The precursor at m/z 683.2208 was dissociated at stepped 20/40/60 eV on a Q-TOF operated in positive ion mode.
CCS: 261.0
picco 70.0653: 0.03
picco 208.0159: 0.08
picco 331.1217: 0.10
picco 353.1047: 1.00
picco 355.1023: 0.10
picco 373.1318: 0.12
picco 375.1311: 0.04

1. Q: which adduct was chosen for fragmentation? [2M+Na]+
2. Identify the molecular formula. C16H18N4O2S
3. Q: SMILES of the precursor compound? Cc1nnc(C(C)Sc2nnc(-c3ccc(C(C)C)cc3)o2)o1
